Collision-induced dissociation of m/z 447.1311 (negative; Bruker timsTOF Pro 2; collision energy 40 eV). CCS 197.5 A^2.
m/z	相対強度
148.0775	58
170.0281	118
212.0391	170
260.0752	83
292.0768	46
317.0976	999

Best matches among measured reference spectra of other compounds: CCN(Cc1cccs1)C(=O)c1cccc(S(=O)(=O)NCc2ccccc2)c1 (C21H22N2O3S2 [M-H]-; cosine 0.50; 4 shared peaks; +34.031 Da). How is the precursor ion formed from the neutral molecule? [M-H]-. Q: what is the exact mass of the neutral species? 448.1381. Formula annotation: C21H22F2N4O3S. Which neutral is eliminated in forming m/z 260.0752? C7H7F2N3O. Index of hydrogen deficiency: 12. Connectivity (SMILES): Cc1ccc(S(=O)(=O)NCc2ccccc2)cc1C(=O)N(C)Cc1nccn1C(F)F.
